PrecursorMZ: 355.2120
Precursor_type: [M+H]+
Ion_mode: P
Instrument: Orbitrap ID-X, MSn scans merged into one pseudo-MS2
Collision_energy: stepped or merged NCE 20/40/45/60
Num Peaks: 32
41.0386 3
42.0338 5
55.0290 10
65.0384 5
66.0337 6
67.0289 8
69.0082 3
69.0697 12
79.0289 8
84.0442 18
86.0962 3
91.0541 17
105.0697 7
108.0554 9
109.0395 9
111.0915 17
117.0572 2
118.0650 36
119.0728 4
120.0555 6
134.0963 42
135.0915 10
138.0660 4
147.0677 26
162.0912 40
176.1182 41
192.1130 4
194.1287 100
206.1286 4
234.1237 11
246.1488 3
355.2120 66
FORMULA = C20H26N4O2
SMILES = Cc1cccc(N(C)C(=O)Cn2c(N3CCCCC3)nc(C)cc2=O)c1
NAME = N-METHYL-2-[4-METHYL-6-OXO-2-(PIPERIDIN-1-YL)-1,6-DIHYDROPYRIMIDIN-1-YL]-N-(3-METHYLPHENYL)ACETAMIDE
